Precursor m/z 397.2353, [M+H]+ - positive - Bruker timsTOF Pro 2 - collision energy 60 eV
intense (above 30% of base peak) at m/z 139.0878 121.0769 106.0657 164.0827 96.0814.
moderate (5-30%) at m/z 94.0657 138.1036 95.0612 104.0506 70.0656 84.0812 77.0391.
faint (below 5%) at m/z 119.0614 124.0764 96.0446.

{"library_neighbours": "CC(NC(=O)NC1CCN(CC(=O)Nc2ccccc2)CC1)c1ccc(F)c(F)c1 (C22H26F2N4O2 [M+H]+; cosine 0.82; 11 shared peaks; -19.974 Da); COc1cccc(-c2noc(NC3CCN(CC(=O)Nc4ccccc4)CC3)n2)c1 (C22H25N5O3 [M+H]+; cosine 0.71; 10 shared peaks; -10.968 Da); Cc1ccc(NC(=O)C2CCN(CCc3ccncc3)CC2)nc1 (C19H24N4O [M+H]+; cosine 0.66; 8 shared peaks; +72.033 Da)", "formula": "C21H28N6O2", "fragments": "164.0827 C8H10N3O+, 139.0878 C7H11N2O+, 121.0769 C7H9N2+, 106.0657 C7H8N+, 96.0814 C6H10N+", "rdbe": "11", "smiles": "O=C(CN1CCC(NC(=O)NC2CCc3[nH]cnc3C2)CC1)Nc1ccccc1"}
